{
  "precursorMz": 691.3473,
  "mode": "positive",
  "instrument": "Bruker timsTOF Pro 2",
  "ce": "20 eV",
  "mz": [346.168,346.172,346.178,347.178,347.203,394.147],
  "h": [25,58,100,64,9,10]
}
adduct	[2M+H]+
neutral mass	345.1689
formula	C18H23N3O4
rdbe	9
